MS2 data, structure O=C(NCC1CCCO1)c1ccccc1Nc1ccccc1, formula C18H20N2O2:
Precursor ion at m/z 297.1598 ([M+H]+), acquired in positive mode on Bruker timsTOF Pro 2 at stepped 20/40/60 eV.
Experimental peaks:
mz|INTENSITY [%]|label
196.076|100|C13H10NO+
167.074|26|C12H9N+
195.069|5|C13H9NO+
Ion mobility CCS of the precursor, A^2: 170.0
